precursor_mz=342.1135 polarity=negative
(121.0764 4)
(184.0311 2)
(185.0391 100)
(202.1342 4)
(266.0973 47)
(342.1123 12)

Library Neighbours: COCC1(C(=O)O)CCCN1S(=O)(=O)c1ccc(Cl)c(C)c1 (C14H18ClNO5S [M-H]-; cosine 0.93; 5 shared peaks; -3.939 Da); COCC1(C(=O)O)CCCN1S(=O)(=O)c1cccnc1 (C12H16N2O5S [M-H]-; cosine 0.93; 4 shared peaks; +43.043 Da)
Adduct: [M-H]-
Formula: C14H21N3O5S
Name: 1-{[6-(dimethylamino)pyridin-3-yl]sulfonyl}-2-(methoxymethyl)pyrrolidine-2-carboxylic acid
Smiles: COCC1(C(=O)O)CCCN1S(=O)(=O)c1ccc(N(C)C)nc1
Instrument: Bruker timsTOF Pro 2
Collision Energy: 20 eV
Ccs: 179.1
